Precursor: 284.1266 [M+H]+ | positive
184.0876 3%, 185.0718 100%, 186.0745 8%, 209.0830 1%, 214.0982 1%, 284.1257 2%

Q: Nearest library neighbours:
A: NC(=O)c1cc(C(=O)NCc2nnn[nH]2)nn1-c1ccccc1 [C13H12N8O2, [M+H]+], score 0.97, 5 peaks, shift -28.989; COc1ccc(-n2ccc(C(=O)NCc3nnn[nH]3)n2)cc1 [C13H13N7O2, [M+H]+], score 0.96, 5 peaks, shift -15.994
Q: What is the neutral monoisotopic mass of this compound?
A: 283.1182
Q: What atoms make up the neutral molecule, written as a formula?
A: C13H13N7O
Q: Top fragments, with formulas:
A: 185.0718 C11H9N2O+
Q: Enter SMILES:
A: n1c(C(=O)NCc2nnn[nH]2)c(C)cn1-c1ccccc1
Q: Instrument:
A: Bruker timsTOF Pro 2
Q: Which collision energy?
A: 20 eV
